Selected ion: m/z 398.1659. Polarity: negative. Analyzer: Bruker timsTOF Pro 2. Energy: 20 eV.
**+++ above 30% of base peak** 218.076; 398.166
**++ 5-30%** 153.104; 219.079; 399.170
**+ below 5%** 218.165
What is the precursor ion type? [M-H]-. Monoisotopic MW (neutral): 399.1729. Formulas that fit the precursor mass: C20H25N5O2S (+0.7 ppm), C19H27ClF5N (-5.1 ppm), C16H25N5O7 (-5.6 ppm), C13H30N5O5PS (+6.6 ppm); 92 CHNOPSFCl formulas within 10 ppm. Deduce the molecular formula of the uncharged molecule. C20H25N5O2S. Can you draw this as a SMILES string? CC(C)(c1ccccc1)c1nnc(NC(=O)N2CCCC2C(=O)NC2CC2)s1. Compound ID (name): N2-cyclopropyl-N1-[5-(2-phenylpropan-2-yl)-1,3,4-thiadiazol-2-yl]pyrrolidine-1,2-dicarboxamide.
